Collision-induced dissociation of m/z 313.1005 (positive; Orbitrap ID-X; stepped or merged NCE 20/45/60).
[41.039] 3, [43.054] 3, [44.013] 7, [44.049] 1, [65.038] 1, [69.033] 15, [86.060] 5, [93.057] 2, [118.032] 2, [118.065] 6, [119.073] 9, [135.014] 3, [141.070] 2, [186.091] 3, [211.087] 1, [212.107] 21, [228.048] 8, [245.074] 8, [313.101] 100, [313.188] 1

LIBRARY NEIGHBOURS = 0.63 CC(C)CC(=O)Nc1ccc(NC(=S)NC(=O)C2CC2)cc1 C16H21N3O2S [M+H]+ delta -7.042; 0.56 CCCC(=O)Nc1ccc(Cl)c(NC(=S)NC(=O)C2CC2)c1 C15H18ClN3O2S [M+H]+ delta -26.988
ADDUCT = [M+H]+
FORMULA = C17H16N2O2S
SMILES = CC1CC(=O)NC(=S)N1c1ccc(Oc2ccccc2)cc1
